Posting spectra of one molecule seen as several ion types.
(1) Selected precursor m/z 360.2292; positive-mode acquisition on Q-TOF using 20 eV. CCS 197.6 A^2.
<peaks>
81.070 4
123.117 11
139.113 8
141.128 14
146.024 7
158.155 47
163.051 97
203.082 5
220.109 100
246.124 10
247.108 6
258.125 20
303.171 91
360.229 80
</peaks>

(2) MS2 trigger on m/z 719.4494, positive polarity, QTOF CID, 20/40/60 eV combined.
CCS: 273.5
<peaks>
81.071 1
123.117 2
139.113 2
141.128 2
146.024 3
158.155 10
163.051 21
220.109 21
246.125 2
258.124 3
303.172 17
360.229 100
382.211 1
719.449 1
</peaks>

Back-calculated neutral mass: 359.2219 from 360.2292 as [M+H]+; 359.2211 from 719.4494 as [2M+H]+.
Which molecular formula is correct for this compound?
C20H29N3O3
Main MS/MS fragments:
from the [2M+H]+ precursor, 360.229 C20H30N3O3+, 303.172 C17H23N2O3+, 220.109 C11H14N3O2+, 163.051 C8H7N2O2+, 158.155 C9H20NO+
Structure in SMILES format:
CC(C)CC1CC(NC(=O)Nc2cccc(C(=O)NC3CC3)c2)CCO1
